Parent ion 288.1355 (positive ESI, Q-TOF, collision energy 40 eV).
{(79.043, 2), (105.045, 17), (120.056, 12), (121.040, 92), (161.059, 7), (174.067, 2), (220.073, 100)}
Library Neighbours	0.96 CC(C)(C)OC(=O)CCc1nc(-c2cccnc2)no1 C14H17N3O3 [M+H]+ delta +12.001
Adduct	[M+H]+
Candidate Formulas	C13H22NO4P (-1.5 ppm), C15H17N3O3 (+4.3 ppm), C13H19F2N3S (+5.0 ppm), C12H18F5NO (-9.2 ppm); 28 CHNOPSFCl formulas within 10 ppm
Formula	C15H17N3O3
Smiles	O=C(CCc1nc(-c2cccnc2)no1)OC1CCCC1
